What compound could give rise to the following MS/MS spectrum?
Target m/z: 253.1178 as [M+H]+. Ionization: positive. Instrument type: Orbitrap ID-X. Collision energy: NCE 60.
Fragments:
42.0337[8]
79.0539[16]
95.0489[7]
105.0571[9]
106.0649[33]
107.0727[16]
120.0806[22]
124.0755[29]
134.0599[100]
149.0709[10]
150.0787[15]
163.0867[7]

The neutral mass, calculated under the [M+H]+ assumption, is 253.1178 - 1.0073 = 252.1105 Da.
With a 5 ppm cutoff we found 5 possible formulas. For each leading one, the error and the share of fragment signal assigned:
C10H18F2N2OS -1.1 ppm, 28%
C7H17ClN6O2 +1.5 ppm, 51%
C12H16N2O4 -1.9 ppm, 100%
C13H17FN2S +3.5 ppm, 38%
Only C12H16N2O4 explains m/z 120.0806, assigning it to C8H10N+; C7H17ClN6O2 does not.
C12H16N2O4 explains the most fragment signal, so it is taken as the formula (-1.9 ppm, 6 rings plus double bonds).
How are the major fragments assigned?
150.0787 C8H10N2O+, loss of C4H7O3
149.0709 C8H9N2O+, loss of C4H8O3
134.0599 C8H8NO+, loss of C4H9NO3
120.0806 C8H10N+, loss of C4H7NO4
107.0727 C7H9N+, loss of C5H8NO4
106.0649 C7H8N+, loss of C5H9NO4
105.0571 C7H7N+, loss of C5H10NO4
79.0539 C6H7+, loss of C6H10N2O4
42.0337 C2H4N+, loss of C10H13NO4
These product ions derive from CN(C)c1cccc(C(=O)NC(CO)C(=O)O)c1, molecular formula C12H16N2O4.
